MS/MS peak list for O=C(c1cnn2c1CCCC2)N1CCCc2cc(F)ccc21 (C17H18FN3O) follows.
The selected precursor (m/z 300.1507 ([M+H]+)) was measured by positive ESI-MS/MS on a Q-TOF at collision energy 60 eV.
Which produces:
mz = np.array([94.0654, 121.0404, 122.0407, 124.0565, 134.0419, 135.0487, 149.0713, 150.0355])
rel_int = np.array([0.17, 0.35, 0.24, 0.27, 0.20, 0.45, 1.00, 0.63])
